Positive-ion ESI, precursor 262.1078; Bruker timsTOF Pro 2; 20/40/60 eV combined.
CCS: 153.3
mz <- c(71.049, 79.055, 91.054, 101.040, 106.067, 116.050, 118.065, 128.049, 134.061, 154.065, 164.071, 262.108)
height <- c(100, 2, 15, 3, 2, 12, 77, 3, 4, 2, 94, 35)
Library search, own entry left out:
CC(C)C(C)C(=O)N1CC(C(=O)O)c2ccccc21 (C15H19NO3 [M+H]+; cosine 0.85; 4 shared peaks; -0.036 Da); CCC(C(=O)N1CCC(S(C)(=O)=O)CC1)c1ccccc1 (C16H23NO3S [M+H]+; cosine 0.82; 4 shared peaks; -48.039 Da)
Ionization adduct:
[M+H]+
Monoisotopic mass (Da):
261.1001
Composition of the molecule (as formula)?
C14H15NO4
What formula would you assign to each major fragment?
164.071 C9H10NO2+; 134.061 C8H8NO+; 118.065 C8H8N+; 116.050 C8H6N+; 91.054 C7H7+; 71.049 C4H7O+
Which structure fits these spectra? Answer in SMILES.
O=C(O)C1CN(C(=O)C2CCCO2)c2ccccc21
Annotated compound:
1-(oxolane-2-carbonyl)-2,3-dihydro-1H-indole-3-carboxylic acid
